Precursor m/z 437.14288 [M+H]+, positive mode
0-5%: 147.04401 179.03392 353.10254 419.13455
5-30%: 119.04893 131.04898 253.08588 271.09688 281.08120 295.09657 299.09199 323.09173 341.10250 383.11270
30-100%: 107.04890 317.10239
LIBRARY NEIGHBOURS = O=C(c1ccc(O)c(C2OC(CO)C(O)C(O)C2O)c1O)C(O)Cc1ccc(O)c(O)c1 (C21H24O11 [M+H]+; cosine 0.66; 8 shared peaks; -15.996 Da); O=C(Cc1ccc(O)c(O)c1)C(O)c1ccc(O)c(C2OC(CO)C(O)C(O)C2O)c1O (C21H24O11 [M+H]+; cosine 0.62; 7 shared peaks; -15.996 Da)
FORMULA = C21H24O10
FRAGMENTS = 317.10239 C17H17O6+, 281.08120 C17H13O4+, 107.04890 C7H7O+
CLASS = Phenylpropanoids and polyketides > Linear 1,3-diarylpropanoids > Chalcones and dihydrochalcones
NP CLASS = Shikimates and Phenylpropanoids; Flavonoids
GROUPS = ketone, phenol, alcohol, benzene ring
NAME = Coatlin A
SMILES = O=C(c1ccc(O)c(C2OC(CO)C(O)C(O)C2O)c1O)C(O)Cc1ccc(O)cc1
REPORTED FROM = Pterocarpus marsupium, Crotalaria trichotoma
INSTRUMENT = Orbitrap ID-X
COLLISION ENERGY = NCE 15/20/60 merged
